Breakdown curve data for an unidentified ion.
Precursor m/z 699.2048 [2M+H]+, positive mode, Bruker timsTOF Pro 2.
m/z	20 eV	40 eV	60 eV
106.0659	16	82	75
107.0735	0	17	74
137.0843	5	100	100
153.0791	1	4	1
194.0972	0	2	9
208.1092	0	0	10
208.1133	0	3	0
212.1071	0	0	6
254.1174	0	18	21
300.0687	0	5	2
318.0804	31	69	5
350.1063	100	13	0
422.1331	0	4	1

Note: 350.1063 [C17H20NO5S+] is the top peak at low CE, replaced by 137.0843 [C8H11NO+] once the energy is high.
- Write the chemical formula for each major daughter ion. 350.1063 C17H20NO5S+; 318.0804 C16H16NO4S+; 137.0843 C8H11NO+; 107.0735 C7H9N+; 106.0659 C7H8N+
- Write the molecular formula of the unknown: C17H19NO5S
- Give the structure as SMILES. COCc1cccc(NS(=O)(=O)c2ccc(CCC(=O)O)cc2)c1
